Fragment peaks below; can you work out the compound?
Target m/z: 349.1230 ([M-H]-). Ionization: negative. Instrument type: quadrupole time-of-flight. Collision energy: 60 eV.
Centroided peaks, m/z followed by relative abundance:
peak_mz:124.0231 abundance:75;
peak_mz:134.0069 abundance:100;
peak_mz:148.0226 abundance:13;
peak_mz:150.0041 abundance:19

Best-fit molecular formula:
C17H22N2O4S
Proposed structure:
CN(CC1(O)CCOCC1)C(=O)CC1Sc2ccccc2NC1=O
Record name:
N-[(4-hydroxyoxan-4-yl)methyl]-N-methyl-2-(3-oxo-3,4-dihydro-2H-1,4-benzothiazin-2-yl)acetamide
